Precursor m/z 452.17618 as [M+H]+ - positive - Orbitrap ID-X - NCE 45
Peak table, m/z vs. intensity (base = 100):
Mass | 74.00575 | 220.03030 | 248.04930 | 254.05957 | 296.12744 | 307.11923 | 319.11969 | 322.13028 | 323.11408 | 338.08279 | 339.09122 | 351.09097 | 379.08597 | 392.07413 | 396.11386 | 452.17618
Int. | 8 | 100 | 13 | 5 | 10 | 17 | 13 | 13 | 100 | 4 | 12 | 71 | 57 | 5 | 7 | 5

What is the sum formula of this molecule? C23H25N5O3S. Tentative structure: c1(-c2ccccc2)nc2c3cc(OC)c(OC)cc3nc(SCC(=O)NC(C)CC)n2n1.
